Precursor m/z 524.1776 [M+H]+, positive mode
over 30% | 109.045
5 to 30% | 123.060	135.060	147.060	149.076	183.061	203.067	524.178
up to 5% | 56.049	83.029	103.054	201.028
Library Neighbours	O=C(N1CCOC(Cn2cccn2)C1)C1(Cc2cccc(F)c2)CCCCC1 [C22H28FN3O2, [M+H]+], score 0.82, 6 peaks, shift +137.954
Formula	C28H27ClF5NO
Class	Benzene and substituted derivatives / Diphenylmethanes
Groups	alcohol; tertiary amine; benzene ring; piperidine; trifluoromethyl; aryl fluoride; aryl chloride
Smiles	OC1(c2ccc(Cl)c(C(F)(F)F)c2)CCN(CCCC(c2ccc(F)cc2)c2ccc(F)cc2)CC1
Name	Penfluridol
Instrument	Orbitrap ID-X
Collision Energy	stepped or merged NCE 20/60
